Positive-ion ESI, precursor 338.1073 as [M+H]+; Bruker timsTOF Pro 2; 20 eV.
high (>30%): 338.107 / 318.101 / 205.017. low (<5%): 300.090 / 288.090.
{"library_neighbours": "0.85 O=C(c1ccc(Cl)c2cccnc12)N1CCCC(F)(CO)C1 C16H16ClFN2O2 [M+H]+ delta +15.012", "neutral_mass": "337.0993", "candidate_formulas": "C16H17ClFN3O2 (+2.0 ppm), C12H10F3N9 (-3.3 ppm), C13H23NO5S2 (-5.2 ppm), C19H16ClN3O (+5.4 ppm); 74 CHNOPSFCl formulas within 10 ppm", "formula": "C16H17ClFN3O2", "neutral_losses": "FH (hydrogen fluoride) to 318.101", "smiles": "O=C(c1cnn(-c2ccc(Cl)cc2)c1)N1CCCC(F)(CO)C1", "name": "{1-[1-(4-chlorophenyl)-1H-pyrazole-4-carbonyl]-3-fluoropiperidin-3-yl}methanol"}
